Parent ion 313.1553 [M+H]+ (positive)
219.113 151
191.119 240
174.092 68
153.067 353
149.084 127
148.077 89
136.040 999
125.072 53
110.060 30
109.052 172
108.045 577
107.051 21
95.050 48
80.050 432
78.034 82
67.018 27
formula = C18H20N2O3
precursor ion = C18H21N2O3+
fragments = 191.119 C11H15N2O+; 153.067 C7H9N2O2+; 136.040 C7H6NO2+; 108.045 C6H6NO+; 80.050 C5H6N+
name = 1-methyl-2-oxo-N-(2-phenoxycyclopentyl)-1,2-dihydropyridine-4-carboxamide
smiles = Cn1ccc(C(=O)NC2CCCC2Oc2ccccc2)cc1=O
instrument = Bruker timsTOF Pro 2
collision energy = 40 eV
ccs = 171.9
